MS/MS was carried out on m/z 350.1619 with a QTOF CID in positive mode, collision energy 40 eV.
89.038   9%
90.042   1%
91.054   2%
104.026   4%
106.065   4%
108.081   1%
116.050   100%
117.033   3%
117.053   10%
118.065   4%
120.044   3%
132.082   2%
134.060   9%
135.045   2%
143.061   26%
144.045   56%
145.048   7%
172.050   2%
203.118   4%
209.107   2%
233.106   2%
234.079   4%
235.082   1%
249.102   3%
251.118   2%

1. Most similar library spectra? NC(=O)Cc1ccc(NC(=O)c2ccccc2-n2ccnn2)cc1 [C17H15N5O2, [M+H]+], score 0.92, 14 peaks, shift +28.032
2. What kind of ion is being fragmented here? [M+H]+
3. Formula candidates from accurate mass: C16H28FNO2S2 (+0.2 ppm), C15H28Cl2F3N (-1.3 ppm), C19H19N5O2 (+2.1 ppm), C11H20F5N5O2 (+2.6 ppm); 55 CHNOPSFCl formulas within 10 ppm
4. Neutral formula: C19H19N5O2
5. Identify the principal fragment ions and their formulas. 144.045 C9H6NO+; 143.061 C9H7N2+; 134.060 C8H8NO+; 116.050 C8H6N+; 89.038 C7H5+
6. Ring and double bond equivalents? 13
7. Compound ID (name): N-ethyl-3-methyl-4-[2-(1H-1,2,3-triazol-1-yl)benzamido]benzamide
8. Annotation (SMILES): CCNC(=O)c1ccc(NC(=O)c2ccccc2-n2ccnn2)c(C)c1
